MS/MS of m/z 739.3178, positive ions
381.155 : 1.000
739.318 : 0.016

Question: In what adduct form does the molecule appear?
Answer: [2M+Na]+
Question: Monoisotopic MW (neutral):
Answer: 358.1641
Question: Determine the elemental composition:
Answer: C18H22N4O4
Question: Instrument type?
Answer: Bruker timsTOF Pro 2
Question: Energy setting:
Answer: 20/40/60 eV combined
Question: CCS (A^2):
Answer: 257.4
